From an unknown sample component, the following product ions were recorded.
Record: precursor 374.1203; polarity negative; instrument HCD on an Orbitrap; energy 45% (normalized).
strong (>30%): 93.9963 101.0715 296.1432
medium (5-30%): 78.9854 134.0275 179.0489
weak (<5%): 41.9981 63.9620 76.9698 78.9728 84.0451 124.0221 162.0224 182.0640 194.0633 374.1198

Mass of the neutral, [M-H]- basis: 374.1203 + 1.0073 = 375.1276 Da
Of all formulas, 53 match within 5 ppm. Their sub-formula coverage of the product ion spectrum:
C15H25N3O4S2 -2.9 ppm, 100%
C13H19F2N7O2S -3.5 ppm, 100%
C11H27ClN5O3PS +4.0 ppm, 100%
Result: C15H25N3O4S2 (-2.9 ppm, RDBE 5). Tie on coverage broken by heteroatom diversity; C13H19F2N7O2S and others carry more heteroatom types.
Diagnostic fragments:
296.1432 C14H22N3O2S-, loss of CH2O2S
179.0489 C5H11N2O3S-, loss of C10H13NOS
134.0275 C4H8NO2S-, loss of C11H16N2O2S
101.0715 C4H9N2O-, loss of C11H15NO3S2
93.9963 CH4NO2S-, loss of C14H20N2O2S
78.9854 CH3O2S-, loss of C14H21N3O2S
76.9698 CHO2S-, loss of C14H23N3O2S
The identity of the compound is c1ccc(C(CNC(=O)C(C)(C)NS(C)(=O)=O)N2CCOCC2)s1, formula C15H25N3O4S2.
